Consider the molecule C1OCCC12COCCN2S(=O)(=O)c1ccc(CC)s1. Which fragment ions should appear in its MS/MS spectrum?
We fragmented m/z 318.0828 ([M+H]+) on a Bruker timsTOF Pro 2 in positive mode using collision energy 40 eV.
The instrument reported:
m/e|height|Annotation
77.039|19|C6H5+
82.066|5|C5H8N+
83.050|100|C5H7O+
98.060|7|C5H8NO+
99.027|75|C5H7S+
111.027|19|C6H7S+
127.021|40|
174.988|94|C6H7O2S2+
CCS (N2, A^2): 164.5
